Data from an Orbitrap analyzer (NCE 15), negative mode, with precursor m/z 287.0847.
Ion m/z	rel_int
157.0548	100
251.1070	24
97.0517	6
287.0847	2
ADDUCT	[M+Cl]-
NEUTRAL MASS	252.1157
FORMULA	C10H16N6S
PRECURSOR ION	C10H16ClN6S-
CLASS	Imidazoles
GROUPS	nitrile; guanidine; thioether; imidazole
SMILES	CN=C(NC#N)NCCSCc1nc[nH]c1C
NAME	cimetidine
